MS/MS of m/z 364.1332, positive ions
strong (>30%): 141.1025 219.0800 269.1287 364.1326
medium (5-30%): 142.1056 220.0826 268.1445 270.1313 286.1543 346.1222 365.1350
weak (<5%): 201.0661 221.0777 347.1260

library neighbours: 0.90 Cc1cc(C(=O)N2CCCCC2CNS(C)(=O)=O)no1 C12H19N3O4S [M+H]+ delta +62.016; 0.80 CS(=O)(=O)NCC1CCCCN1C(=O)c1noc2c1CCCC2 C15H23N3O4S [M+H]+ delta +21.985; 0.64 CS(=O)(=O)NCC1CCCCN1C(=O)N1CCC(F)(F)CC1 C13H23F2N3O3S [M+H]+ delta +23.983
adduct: [M+H]+
candidate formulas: C17H21N3O4S (+1.8 ppm), C14H28ClF2NOS2 (-2.7 ppm), C17H21F4NOS (-5.7 ppm); 93 CHNOPSFCl formulas within 10 ppm
formula: C17H21N3O4S
name: N-{[1-(5-phenyl-1,2-oxazole-3-carbonyl)piperidin-2-yl]methyl}methanesulfonamide
smiles: CS(=O)(=O)NCC1CCCCN1C(=O)c1cc(-c2ccccc2)on1
instrument: Bruker timsTOF Pro 2
collision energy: 20 eV
ccs: 183.6
